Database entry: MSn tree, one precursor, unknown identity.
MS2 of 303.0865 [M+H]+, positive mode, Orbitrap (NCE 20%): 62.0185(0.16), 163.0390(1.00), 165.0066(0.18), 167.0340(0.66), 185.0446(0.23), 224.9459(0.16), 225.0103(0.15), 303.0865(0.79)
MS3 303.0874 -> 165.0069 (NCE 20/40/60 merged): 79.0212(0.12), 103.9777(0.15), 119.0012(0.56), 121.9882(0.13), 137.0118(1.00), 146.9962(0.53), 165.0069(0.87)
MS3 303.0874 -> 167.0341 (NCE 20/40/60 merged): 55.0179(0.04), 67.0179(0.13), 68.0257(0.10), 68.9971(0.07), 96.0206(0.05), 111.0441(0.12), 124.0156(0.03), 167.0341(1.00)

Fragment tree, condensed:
C16H15O6+ -(C8H8O2)-> C8H7O4+
FORMULA	C16H14O6
CLASS	O-methylated flavonoids
NAME	Blumeatin
SMILES	COc1cc(O)c2c(c1)OC(c1cc(O)cc(O)c1)CC2=O
